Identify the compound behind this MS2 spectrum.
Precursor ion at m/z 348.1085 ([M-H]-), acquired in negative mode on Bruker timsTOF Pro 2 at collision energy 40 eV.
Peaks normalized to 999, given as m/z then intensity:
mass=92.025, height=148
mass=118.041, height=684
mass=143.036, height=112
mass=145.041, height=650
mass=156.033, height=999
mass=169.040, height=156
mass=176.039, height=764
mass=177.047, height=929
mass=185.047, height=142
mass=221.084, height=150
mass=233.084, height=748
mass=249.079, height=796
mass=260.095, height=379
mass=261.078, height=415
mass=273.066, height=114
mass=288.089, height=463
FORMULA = C16H14F3N5O
SMILES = O=C(NCC(F)(F)F)c1ccccc1NCc1cn2cccnc2n1
